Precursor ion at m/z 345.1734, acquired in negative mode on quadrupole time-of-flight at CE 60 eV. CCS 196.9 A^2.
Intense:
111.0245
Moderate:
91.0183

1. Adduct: [M-H]-
2. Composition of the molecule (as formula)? C18H23FN4O2
3. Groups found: methoxy, tertiary amine, benzene ring, pyrrolidine, aryl fluoride
4. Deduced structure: COC1CC(c2nc(C3CC3)n[nH]2)N(CCOc2ccc(F)cc2)C1
